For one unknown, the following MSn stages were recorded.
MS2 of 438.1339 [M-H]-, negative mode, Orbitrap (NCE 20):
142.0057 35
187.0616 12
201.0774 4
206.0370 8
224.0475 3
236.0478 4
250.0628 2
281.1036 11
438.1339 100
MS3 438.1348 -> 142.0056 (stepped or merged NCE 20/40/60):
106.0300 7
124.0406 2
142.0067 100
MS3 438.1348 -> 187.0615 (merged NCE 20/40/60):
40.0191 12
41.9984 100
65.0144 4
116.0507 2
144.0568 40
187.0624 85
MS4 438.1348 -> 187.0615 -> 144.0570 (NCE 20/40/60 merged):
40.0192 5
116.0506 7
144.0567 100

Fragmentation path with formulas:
C22H21ClN5O3- -(C16H16N4O2)-> C6H5ClNO-
C22H21ClN5O3- -(C13H14ClNO2)-> C9H7N4O- -(CHNO)-> C8H6N3-
{"formula": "C22H22ClN5O3", "smiles": "C1CC(C(=O)Nc2cc(Cl)ccc2OC)CN(C(=O)c2cc(-c3ccccn3)n[nH]2)C1", "name": "N-(5-CHLORO-2-METHOXYPHENYL)-1-[5-(PYRIDIN-2-YL)-1H-PYRAZOLE-3-CARBONYL]PIPERIDINE-3-CARBOXAMIDE"}
